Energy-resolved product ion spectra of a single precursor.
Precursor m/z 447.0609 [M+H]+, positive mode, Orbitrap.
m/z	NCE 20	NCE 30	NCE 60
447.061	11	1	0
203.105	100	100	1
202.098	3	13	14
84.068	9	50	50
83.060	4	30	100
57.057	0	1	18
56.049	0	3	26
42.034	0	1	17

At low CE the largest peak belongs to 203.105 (C11H13N3O+); by high CE, 83.060 (C4H7N2+) is largest.
Question: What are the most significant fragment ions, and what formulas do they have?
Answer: 203.105 C11H13N3O+; 202.098 C11H12N3O+; 84.068 C4H8N2+; 83.060 C4H7N2+
Question: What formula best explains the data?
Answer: C19H18N4O3S3
Question: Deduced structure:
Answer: CSc1nc2ccc(S(=O)(=O)Nc3c(C)n(C)n(-c4ccccc4)c3=O)cc2s1
